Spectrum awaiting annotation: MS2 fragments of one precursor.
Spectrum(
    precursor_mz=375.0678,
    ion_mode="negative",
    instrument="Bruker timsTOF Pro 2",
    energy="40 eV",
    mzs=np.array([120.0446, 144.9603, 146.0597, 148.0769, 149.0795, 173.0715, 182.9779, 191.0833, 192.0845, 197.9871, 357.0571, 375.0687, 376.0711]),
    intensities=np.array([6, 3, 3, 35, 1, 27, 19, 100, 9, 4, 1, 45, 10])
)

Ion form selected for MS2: [M-H]-. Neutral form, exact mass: 376.0745. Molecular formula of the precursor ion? C19H17Cl2N2O2-. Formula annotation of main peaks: 197.9871 C9H6Cl2N-, 191.0833 C10H11N2O2-, 182.9779 C9H5Cl2-, 173.0715 C10H9N2O-, 148.0769 C9H10NO-, 146.0597 C9H8NO-, 144.9603 C6H3Cl2-, 120.0446 C7H6NO-. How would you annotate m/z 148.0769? C9H10NO-. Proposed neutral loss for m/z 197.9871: C10H11NO2. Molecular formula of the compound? C19H18Cl2N2O2. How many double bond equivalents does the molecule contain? 11. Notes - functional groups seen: amide; benzene ring; pyridine; aryl chloride. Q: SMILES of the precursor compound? O=C(NC1CCc2c1ccc(Cl)c2Cl)c1cc2c([nH]c1=O)CCCC2.
